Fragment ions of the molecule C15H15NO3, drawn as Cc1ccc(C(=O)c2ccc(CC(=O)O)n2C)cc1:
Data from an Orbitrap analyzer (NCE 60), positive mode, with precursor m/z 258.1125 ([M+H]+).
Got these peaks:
{"mzs": [65.038,91.054,93.057,109.064,119.049,166.049], "intensities": [0.107,1.000,0.041,0.406,0.599,0.042], "label": ["C5H5+","C7H7+","C6H7N+","","C8H7O+","C8H8NO3+"]}
